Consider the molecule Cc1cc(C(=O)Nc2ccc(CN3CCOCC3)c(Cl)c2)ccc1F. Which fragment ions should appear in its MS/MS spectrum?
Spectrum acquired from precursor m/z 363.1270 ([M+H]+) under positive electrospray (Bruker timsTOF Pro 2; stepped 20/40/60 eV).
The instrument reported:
137.0405:100[C8H6FO+] 276.0591:53[C15H12ClFNO+] 109.0451:27[C7H6F+] 83.0296:3 363.1272:2[C19H21ClFN2O2+]
Collision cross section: 193.4
